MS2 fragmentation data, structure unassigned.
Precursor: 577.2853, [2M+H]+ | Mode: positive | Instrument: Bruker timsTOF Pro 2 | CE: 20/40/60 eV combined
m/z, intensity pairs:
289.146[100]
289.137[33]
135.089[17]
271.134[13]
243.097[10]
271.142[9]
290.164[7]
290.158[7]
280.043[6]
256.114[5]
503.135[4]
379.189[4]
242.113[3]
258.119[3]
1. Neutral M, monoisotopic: 288.1386
2. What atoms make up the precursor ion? C30H35F2N8O2+
3. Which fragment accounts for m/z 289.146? C15H18FN4O+
4. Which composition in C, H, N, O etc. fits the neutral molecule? C15H17FN4O
5. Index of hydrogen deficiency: 9
6. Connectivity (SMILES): CN(CC1CCn2ccnc2C1)C(=O)c1ccc(F)cn1
